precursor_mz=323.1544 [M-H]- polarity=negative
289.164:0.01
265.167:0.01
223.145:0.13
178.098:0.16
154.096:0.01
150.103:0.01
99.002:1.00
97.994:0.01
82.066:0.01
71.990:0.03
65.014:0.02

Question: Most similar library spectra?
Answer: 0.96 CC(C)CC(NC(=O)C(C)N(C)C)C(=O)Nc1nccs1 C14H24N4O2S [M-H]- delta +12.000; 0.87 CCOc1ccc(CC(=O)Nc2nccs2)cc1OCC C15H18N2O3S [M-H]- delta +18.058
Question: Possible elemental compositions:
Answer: C15H24N4O2S (-1.0 ppm), C23H20N2 (-3.0 ppm), C11H24N4O7 (-8.7 ppm), C10H21F5N4O2 (+9.9 ppm); 32 CHNOPSFCl formulas within 10 ppm
Question: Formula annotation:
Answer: C15H24N4O2S
Question: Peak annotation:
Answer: 223.145 C12H19N2O2-; 178.098 C9H12N3O-; 99.002 C3H3N2S-
Question: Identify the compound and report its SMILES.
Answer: CC(C)CC(NC(=O)C1CCCN1C)C(=O)Nc1nccs1
Question: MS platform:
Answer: Bruker timsTOF Pro 2
Question: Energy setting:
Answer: 40 eV
Question: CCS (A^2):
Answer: 181.9
